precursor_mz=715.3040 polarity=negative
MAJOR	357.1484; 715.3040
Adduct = [2M-H]-
Formula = C16H26N2O5S
Fragments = 357.1484 C16H25N2O5S-
Instrument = Bruker timsTOF Pro 2
Collision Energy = 20 eV
Ccs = 272.4
